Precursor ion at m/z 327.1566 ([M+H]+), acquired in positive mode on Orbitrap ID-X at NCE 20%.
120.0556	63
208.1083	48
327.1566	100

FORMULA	C16H18N6O2
FRAGMENTS	208.1083 C10H14N3O2+; 120.0556 C6H6N3+
SMILES	Cn1nc(C2CCCOC2)cc1NC(=O)c1nccn2ccnc12
